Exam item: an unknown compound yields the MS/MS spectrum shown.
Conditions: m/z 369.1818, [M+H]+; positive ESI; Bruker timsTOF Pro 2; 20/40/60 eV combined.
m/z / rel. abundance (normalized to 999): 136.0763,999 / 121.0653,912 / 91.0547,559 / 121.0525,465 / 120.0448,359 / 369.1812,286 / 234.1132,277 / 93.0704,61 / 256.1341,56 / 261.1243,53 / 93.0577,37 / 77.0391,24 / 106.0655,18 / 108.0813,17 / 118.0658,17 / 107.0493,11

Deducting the [M+H]+ adduct from the precursor gives 369.1818 - 1.0073 = 368.1745 Da.
67 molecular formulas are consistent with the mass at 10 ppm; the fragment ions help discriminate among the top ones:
C18H25FN2O5 -0.6 ppm, 99%
C21H24N2O4 +2.5 ppm, 100%
C15H25N6O3P +5.3 ppm, 100%
Candidate C21H24N2O4 preferred (+2.5 ppm, RDBE 11); candidates such as C15H25N6O3P achieve the same coverage only with more heteroatom kinds.
Annotated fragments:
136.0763 C8H10NO+, loss of C13H15NO3
121.0653 C8H9O+, loss of C13H16N2O3
121.0525 C7H7NO+, loss of C14H18NO3
120.0448 C7H6NO+, loss of C14H19NO3
91.0547 C7H7+, loss of C14H18N2O4; benzyl/tropylium
Taken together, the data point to COc1ccccc1CN(C)C(=O)C1CC(=O)N(c2ccccc2OC)C1 (C21H24N2O4).
Remember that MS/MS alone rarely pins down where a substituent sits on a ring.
